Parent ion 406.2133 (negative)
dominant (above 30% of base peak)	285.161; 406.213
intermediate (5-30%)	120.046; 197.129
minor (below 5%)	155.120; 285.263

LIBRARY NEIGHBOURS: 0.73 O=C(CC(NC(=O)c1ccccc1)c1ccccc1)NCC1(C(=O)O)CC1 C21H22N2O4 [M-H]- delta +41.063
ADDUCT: [M-H]-
NEUTRAL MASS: 407.2209
CANDIDATE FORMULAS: C24H29N3O3 (-0.8 ppm), C11H28F3N9O4 (-2.6 ppm), C20H35ClFNO4 (-8.1 ppm); 64 CHNOPSFCl formulas within 10 ppm
FORMULA: C24H29N3O3
SMILES: O=C(CC(NC(=O)c1ccccc1)c1ccccc1)NCC(=O)NC1CCCCC1
INSTRUMENT: Bruker timsTOF Pro 2
COLLISION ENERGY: 20 eV
CCS: 203.0
